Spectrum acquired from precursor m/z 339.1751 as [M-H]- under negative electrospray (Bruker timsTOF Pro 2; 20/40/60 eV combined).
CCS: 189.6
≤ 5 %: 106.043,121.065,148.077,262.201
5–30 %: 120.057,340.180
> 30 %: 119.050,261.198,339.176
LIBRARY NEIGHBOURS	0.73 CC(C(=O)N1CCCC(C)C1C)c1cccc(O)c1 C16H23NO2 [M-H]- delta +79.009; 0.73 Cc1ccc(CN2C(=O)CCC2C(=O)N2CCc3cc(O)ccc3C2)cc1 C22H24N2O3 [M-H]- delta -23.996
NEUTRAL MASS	340.1821
FORMULA	C17H28N2O3S
FRAGMENTS	261.198 C16H25N2O-; 121.065 C8H9O-; 119.050 C8H7O-
RDBE	5
GROUPS	phenol, tertiary amine, sulfonamide, benzene ring, piperidine
SMILES	CCN(CC1CCCN(S(C)(=O)=O)C1)C(C)c1cccc(O)c1
NAME	3-(1-{ethyl[(1-methanesulfonylpiperidin-3-yl)methyl]amino}ethyl)phenol
